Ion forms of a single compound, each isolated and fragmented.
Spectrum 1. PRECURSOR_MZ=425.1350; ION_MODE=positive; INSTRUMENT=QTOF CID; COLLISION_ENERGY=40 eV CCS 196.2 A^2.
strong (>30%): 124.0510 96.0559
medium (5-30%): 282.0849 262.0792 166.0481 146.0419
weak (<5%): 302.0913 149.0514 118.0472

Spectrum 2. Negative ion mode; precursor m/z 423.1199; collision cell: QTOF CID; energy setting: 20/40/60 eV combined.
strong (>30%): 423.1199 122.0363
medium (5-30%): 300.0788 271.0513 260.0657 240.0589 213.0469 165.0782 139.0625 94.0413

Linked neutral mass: 424.1277 from 425.1350 as [M+H]+; 424.1272 from 423.1199 as [M-H]-
Formula	C18H16F4N6O2
Fragments	from the [M-H]- precursor, 260.0657 C10H9F3N3O2-, 240.0589 C10H8F2N3O2-, 165.0782 C7H9N4O-, 122.0363 C5H4N3O-, 94.0413 C4H4N3-
Smiles	c1cc(-c2noc(C3(C(F)(F)F)CCN(C(=O)CCc4nnc[nH]4)C3)n2)ccc1F
